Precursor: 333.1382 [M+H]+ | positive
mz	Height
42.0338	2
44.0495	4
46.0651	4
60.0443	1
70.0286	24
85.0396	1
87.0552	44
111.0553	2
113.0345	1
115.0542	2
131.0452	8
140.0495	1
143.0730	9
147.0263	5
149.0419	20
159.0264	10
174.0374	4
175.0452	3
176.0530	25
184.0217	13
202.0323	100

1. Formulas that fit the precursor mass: C10H19F3N4O5 (+0.5 ppm), C16H20N4O2S (+0.7 ppm), C11H24O11 (-2.8 ppm), C10H23Cl2FN6O (+4.5 ppm); 32 CHNOPSFCl formulas within 5 ppm
2. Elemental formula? C16H20N4O2S
3. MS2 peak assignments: 202.0323 C11H8NOS+; 184.0217 C11H6NS+; 176.0530 C10H10NS+; 159.0264 C10H7S+; 149.0419 C9H9S+; 147.0263 C9H7S+; 87.0552 C3H7N2O+; 70.0286 C3H4NO+
4. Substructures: imide, tertiary amine, urea, benzene ring, thiophene
5. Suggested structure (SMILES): CN(C)C(CNC(=O)N1CCNC1=O)c1csc2ccccc12
6. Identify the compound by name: N-[2-(1-benzothiophen-3-yl)-2-(dimethylamino)ethyl]-2-oxoimidazolidine-1-carboxamide
7. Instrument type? Orbitrap ID-X
8. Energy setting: 60% (normalized)
